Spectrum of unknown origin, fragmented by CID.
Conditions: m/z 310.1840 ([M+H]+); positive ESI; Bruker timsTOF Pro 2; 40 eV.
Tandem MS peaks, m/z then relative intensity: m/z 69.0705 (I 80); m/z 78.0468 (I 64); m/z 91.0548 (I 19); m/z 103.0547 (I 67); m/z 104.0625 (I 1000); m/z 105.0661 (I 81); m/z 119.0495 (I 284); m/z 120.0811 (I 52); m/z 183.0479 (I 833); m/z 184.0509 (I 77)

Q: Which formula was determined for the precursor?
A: C17H28NO2S+
Q: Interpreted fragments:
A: 183.0479 C9H11O2S+; 120.0811 C8H10N+; 104.0625 C8H8+; 103.0547 C8H7+; 78.0468 C6H6+; 69.0705 C5H9+
Q: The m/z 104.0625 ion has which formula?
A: C8H8+
Q: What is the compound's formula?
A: C17H27NO2S
Q: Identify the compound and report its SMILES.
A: c1(CNC(CCC)C2CCC2)cccc(CS(C)(=O)=O)c1
